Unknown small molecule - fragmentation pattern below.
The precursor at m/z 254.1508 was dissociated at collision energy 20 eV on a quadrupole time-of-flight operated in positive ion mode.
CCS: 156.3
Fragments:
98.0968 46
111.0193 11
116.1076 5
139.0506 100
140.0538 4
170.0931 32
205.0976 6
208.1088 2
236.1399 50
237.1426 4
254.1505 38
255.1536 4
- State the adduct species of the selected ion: [M+H]+
- Suggest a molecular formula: C12H19N3O3
- Identify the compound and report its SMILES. CCOc1cc(C(=O)N(C)C2CCCC2O)n[nH]1
- Substance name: 5-ethoxy-N-[(1R,2R)-2-hydroxycyclopentyl]-N-methyl-1H-pyrazole-3-carboxamide
